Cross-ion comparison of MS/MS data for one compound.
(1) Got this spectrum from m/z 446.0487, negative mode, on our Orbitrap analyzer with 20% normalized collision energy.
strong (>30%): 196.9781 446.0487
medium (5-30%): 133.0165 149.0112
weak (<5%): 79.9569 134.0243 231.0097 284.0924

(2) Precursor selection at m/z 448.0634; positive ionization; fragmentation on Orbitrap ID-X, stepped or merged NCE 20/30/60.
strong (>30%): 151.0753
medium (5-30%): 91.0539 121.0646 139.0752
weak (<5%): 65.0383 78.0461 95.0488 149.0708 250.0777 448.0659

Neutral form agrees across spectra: 447.0560 from 446.0487 as [M-H]-, 447.0561 from 448.0634 as [M+H]+.
Provide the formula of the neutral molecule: C19H17N3O6S2. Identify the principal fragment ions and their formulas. from the [M+H]+ precursor, 151.0753 C9H11O2+; 139.0752 C8H11O2+; 121.0646 C8H9O+; 91.0539 C7H7+; 78.0461 C6H6+. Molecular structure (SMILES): COc1ccc(CN(c2nccs2)S(=O)(=O)c2ccc3[nH]c(=O)oc3c2)c(OC)c1. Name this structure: N-(2,4-Dimethoxybenzyl)-2-oxo-N-(thiazol-2-yl)-2,3-dihydrobenzo[d]oxazole-6-sulfonamide.
